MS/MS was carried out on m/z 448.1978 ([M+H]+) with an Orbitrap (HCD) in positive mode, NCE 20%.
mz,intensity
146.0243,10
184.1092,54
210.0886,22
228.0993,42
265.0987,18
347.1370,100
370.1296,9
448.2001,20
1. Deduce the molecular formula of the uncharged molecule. C24H25N5O4
2. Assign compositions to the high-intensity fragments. 370.1296 C21H16N5O2+, 146.0243 C8H4NO2+
3. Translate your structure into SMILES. O=C(c1cccc(NC(=O)N2CCC3(CC2)NC(=O)N(C)C3=O)c1)N1CCc2ccccc21
